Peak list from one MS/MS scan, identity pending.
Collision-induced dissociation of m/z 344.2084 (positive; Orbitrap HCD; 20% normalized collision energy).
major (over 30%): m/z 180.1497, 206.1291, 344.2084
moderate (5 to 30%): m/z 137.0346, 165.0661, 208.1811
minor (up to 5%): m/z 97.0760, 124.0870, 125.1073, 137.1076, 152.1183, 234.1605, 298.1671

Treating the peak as [M+H]+ leaves a neutral of 344.2084 - 1.0073 = 343.2011 Da.
15 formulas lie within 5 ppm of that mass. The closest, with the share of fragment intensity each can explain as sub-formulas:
C18H25N5O2 +0.9 ppm, 100%
C15H26FN5O3 -2.5 ppm, 100%
C13H26ClN9 +3.4 ppm, 79%
C16H30N3O3P -3.9 ppm, 100%
Tie-break: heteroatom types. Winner C18H25N5O2 (+0.9 ppm, RDBE 9); runner-up C15H26FN5O3 needs more element kinds.
Diagnostic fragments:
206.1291 C11H16N3O+, loss of C7H10N2O
180.1497 C10H18N3+, loss of C8H8N2O2
165.0661 C8H9N2O2+, loss of C10H17N3
137.0346 C6H5N2O2+, loss of C12H21N3
Substructures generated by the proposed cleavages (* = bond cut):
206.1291 *C(=O)N1CCn2nc(C(C)(C)C)cc2C1
180.1497 *N1CCn2nc(C(C)(C)C)cc2C1
165.0661 *C(=O)Nc1cccnc1OCC
137.0346 *Oc1ncccc1NC(*)=O
All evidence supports C18H25N5O2 with the connectivity CCOc1ncccc1NC(=O)N1CCn2nc(C(C)(C)C)cc2C1.
